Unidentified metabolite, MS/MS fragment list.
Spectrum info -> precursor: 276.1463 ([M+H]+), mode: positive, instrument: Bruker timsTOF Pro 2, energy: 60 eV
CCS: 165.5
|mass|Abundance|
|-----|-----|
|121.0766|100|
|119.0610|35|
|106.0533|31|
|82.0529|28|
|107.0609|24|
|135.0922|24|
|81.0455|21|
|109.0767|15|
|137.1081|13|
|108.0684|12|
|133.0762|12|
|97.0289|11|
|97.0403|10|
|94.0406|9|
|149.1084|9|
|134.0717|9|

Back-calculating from [M+H]+, 276.1463 - 1.0073 yields a neutral mass of 275.1390 Da.
Mass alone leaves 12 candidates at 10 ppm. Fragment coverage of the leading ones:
C10H18FN5O3 -1.3 ppm, 88%
C13H17N5O2 +2.9 ppm, 94%
C11H22N3O3P -3.1 ppm, 81%
C8H18ClN9 +6.0 ppm, 73%
C10H21N5O2S -9.3 ppm, 81%
Fragment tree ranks C13H17N5O2 first (+2.9 ppm, RDBE 8).
Taking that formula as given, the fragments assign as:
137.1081 C8H13N2+, loss of C5H5N3O2
135.0922 C8H11N2+, loss of C5H7N3O2
121.0766 C7H9N2+, loss of C6H9N3O2
119.0610 C7H7N2+, loss of C6H11N3O2
109.0767 C6H9N2+, loss of C7H9N3O2
107.0609 C6H7N2+, loss of C7H11N3O2
106.0533 C6H6N2+, loss of C7H12N3O2
82.0529 C4H6N2+, loss of C9H12N3O2
81.0455 C4H5N2+, loss of C9H13N3O2
Rough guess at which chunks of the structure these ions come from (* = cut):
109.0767 *C(*)c1nccn1CC
107.0609 *C(*)c1nccn1CC
106.0533 *C(*)c1nccn1CC
82.0529 *Cn1ccnc1*
Output: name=(2R,3R)-2-(1-ethyl-1H-imidazol-2-yl)-N-(1H-pyrazol-4-yl)oxolane-3-carboxamide; formula=C13H17N5O2; smiles=[nH]1cc(NC(=O)C2CCOC2c2nccn2CC)cn1
